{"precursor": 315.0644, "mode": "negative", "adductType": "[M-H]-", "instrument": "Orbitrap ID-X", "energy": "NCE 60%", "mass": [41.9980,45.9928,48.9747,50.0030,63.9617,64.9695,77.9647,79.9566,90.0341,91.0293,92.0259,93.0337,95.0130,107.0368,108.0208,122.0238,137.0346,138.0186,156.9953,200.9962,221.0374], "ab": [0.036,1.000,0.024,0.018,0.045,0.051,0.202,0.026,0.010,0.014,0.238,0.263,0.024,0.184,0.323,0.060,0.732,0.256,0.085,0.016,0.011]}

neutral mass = 316.0729
formula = C12H16N2O6S
fragments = 156.9953 C6H5O3S-; 122.0238 C6H4NO2-; 107.0368 C6H5NO-; 93.0337 C6H5O-; 92.0259 C6H4O-; 77.9647 NO2S-; 64.9695 HO2S-; 45.9928 NO2-
groups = carboxylic acid; nitro; sulfonamide; benzene ring
smiles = CC(C)CC(NS(=O)(=O)c1ccccc1[N+](=O)[O-])C(=O)O
